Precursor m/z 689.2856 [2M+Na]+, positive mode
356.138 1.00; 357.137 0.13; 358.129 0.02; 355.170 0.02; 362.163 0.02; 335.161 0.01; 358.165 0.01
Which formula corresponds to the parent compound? C20H19N3O2. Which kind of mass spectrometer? Bruker timsTOF Pro 2. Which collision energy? 40 eV. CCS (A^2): 258.3.
